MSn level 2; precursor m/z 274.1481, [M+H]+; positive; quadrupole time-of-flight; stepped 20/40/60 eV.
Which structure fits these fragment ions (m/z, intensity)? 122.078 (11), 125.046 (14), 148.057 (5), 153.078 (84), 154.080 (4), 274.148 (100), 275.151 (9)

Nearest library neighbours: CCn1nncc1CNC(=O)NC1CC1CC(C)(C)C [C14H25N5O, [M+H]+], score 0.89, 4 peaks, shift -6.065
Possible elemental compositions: C11H17F2N5O (+2.6 ppm), C10H22ClF2N3O (-4.1 ppm), C8H21F2N5OS (-9.8 ppm); 10 CHNOPSFCl formulas within 10 ppm
Which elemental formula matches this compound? C11H17F2N5O
Please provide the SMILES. CCn1nncc1CNC(=O)N1CCCC1C(F)F
